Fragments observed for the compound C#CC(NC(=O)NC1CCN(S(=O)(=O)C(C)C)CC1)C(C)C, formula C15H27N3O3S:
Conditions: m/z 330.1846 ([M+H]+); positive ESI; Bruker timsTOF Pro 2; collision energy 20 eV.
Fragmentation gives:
(207.117 100),(98.097 47),(190.090 44),(148.043 17),(127.087 13),(330.184 12),(84.081 10),(81.070 8)
